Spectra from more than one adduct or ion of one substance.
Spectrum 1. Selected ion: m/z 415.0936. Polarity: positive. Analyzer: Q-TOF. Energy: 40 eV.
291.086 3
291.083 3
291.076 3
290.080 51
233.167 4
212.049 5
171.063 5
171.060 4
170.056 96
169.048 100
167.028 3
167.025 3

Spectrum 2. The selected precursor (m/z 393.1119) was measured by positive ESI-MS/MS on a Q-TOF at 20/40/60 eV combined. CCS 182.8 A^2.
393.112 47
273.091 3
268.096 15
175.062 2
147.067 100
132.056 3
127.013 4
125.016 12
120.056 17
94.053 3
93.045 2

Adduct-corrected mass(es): 392.1044 from 415.0936 as [M+Na]+; 392.1046 from 393.1119 as [M+H]+.
Question: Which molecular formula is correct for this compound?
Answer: C21H17ClN4O2
Question: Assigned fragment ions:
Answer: from the [M+Na]+ precursor, 170.056 C9H9NNaO+, 169.048 C7H6N4Na+
Question: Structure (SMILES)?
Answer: O=C(NCc1nnc2ccccn12)c1ccccc1OCc1ccc(Cl)cc1
